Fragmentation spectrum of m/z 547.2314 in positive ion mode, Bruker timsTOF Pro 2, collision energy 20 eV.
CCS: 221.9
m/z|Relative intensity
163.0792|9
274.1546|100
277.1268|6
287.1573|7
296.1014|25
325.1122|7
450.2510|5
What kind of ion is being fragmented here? [2M+H]+
Formula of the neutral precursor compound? C14H15N3O3
